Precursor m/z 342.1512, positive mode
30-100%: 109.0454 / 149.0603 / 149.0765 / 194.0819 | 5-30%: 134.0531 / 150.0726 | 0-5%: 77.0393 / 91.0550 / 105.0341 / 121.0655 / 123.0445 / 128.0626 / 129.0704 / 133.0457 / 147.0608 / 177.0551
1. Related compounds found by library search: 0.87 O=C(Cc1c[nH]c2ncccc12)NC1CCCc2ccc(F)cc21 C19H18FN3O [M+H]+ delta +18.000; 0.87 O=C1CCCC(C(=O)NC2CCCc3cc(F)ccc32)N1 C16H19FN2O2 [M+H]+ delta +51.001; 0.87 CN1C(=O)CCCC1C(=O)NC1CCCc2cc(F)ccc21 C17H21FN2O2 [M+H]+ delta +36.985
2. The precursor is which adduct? [M+H]+
3. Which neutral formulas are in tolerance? C20H23NO2S (-3.0 ppm), C20H20FNO3 (+3.5 ppm), C17H25Cl2N3 (+4.0 ppm), C10H24N5O6P (-7.3 ppm), C17H22ClF2N3 (-9.1 ppm); 49 CHNOPSFCl formulas within 10 ppm
4. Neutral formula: C20H20FNO3
5. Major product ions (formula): 194.0819 C10H12NO3+, 149.0765 C10H10F+, 149.0603 C9H9O2+
6. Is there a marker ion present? 109.0454 = fluorobenzyl
7. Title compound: 2-(2,3-dihydro-1,4-benzodioxin-6-yl)-N-(6-fluoro-1,2,3,4-tetrahydronaphthalen-1-yl)acetamide
8. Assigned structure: O=C(Cc1ccc2c(c1)OCCO2)NC1CCCc2cc(F)ccc21
9. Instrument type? Bruker timsTOF Pro 2
10. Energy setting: stepped 20/40/60 eV
11. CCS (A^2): 183.5
